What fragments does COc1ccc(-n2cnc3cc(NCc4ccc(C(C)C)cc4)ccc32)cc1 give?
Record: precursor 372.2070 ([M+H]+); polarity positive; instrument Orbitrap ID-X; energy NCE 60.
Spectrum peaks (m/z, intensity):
105.0698 : 14 <C8H9+> / 133.1012 : 14 <C10H13+> / 196.0873 : 6 <C12H10N3+> / 208.0873 : 2 <C13H10N3+> / 212.0949 : 6 / 224.0824 : 14 <C13H10N3O+> / 238.0982 : 3 <C14H12N3O+> / 239.1059 : 100 <C14H13N3O+>
